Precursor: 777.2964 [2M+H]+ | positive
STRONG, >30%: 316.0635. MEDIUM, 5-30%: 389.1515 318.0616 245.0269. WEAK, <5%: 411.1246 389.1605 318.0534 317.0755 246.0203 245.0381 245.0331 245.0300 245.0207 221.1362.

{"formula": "C20H24N2O4S", "fragments": "245.0269 C13H9O3S+", "groups": "amide, benzene ring, thiophene", "smiles": "CN(CC(=O)NC(C)(C)C)C(=O)c1ccc(-c2ccc3c(c2)OCCO3)s1", "name": "N-tert-butyl-2-{1-[5-(2,3-dihydro-1,4-benzodioxin-6-yl)thiophen-2-yl]-N-methylformamido}acetamide", "instrument": "Bruker timsTOF Pro 2", "collision_energy": "40 eV", "ccs": "280.8"}
